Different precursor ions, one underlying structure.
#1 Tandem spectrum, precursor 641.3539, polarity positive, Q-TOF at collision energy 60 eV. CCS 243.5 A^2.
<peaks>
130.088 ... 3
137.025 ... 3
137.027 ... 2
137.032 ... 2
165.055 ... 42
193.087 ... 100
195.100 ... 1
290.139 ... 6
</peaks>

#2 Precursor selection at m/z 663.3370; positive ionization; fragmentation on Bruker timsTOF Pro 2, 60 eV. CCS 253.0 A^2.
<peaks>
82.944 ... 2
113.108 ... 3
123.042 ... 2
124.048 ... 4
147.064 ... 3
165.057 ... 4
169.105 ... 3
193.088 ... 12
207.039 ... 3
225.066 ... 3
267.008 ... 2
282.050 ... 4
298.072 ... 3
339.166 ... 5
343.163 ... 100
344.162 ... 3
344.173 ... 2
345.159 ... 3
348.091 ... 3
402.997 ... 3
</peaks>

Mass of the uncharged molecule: 320.1733 from 641.3539 as [2M+H]+, 320.1739 from 663.3370 as [2M+Na]+.
What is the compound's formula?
C17H24N2O4
Which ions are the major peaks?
from the [2M+Na]+ precursor, 343.163 C17H24N2NaO4+, 225.066 C13H9N2O2+, 193.088 C11H13O3+
Output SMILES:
CCOc1ccc(C(=O)NC2CCC(=O)N(C)C2)cc1OCC
Compound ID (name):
3,4-diethoxy-N-(1-methyl-6-oxopiperidin-3-yl)benzamide
